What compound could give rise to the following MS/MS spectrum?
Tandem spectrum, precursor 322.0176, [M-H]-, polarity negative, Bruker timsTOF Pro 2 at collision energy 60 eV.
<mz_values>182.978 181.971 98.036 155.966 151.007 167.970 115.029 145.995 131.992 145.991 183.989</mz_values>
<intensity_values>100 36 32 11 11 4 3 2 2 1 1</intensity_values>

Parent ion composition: C12H9ClN5O2S-
The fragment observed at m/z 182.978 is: C7H4ClN2S-
Proposed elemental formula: C12H10ClN5O2S
Structure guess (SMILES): Cn1cnn(CC(=O)Nc2nc3c(Cl)cccc3s2)c1=O
Compound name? N-(4-chloro-1,3-benzothiazol-2-yl)-2-(4-methyl-5-oxo-4,5-dihydro-1H-1,2,4-triazol-1-yl)acetamide
